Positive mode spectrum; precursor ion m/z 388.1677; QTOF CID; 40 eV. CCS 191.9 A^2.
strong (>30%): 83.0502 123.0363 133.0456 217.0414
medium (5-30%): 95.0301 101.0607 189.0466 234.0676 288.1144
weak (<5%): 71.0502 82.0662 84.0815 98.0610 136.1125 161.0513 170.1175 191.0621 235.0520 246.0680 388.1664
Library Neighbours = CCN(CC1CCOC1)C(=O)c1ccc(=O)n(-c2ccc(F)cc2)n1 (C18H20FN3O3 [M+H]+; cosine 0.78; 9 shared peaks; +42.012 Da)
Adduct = [M+H]+
Formula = C20H22FN3O4
Fragments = 217.0414 C11H6FN2O2+, 95.0301 C6H4F+, 83.0502 C5H7O+
Groups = amide; benzene ring; morpholine; aryl fluoride
Smiles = CCC1CN(C(=O)c2ccc(=O)n(-c3ccc(F)cc3)n2)CC2(CCOC2)O1
